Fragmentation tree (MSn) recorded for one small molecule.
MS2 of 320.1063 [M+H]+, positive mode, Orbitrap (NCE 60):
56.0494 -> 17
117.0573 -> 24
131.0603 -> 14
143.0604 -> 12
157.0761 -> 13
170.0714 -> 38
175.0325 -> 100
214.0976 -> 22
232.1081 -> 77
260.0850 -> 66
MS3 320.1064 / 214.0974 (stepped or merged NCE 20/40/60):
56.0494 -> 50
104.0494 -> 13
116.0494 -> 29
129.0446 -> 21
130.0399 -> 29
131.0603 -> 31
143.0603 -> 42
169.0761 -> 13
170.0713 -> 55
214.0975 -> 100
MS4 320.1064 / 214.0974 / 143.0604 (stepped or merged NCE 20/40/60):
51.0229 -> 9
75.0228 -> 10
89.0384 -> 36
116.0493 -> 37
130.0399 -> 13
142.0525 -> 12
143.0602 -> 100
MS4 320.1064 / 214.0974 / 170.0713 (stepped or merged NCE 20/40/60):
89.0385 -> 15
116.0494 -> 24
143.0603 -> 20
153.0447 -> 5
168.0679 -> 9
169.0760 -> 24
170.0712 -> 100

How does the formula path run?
C15H18N3O3S+, minus C3H6O2S gives C12H12N3O+, minus C2H4O gives C10H8N3+
Formula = C15H17N3O3S
Smiles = COC(=O)CSc1nc(N2CCOCC2)c2ccccc2n1
